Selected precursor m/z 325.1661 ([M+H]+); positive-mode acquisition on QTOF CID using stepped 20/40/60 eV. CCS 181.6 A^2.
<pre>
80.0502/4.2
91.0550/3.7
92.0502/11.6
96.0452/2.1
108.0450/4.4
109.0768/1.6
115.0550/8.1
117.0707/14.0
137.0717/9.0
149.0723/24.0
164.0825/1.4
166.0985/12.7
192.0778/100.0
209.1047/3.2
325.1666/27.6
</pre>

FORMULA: C18H20N4O2
PRECURSOR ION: C18H21N4O2+
FRAGMENTS: 192.0778 C9H10N3O2+; 149.0723 C8H9N2O+; 117.0707 C9H9+
DIAGNOSTIC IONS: 91.0550 = benzyl/tropylium
SMILES: Cn1cnc2c(c1=O)CCN(C(=O)NC1Cc3ccccc3C1)C2
